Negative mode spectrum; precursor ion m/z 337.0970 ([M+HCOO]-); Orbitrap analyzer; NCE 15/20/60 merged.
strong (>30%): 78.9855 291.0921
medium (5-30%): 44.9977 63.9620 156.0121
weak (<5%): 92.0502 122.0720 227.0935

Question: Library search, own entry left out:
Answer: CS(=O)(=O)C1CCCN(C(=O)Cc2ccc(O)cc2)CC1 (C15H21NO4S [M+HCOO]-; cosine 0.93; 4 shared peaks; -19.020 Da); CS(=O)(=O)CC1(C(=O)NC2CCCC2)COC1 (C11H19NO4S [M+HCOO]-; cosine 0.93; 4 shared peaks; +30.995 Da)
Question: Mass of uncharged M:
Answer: 292.0994
Question: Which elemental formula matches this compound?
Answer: C13H16N4O2S
Question: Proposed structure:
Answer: C(Nc1cc(CC)ncn1)c1ccc(S(C)(=O)=O)nc1
